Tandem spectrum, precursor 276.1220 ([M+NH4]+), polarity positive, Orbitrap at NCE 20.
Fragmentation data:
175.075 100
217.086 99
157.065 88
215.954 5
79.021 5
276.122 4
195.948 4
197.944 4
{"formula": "C15H14O4", "name": "Acetomenaphthone", "smiles": "CC(=O)Oc1cc(C)c(OC(C)=O)c2ccccc12"}
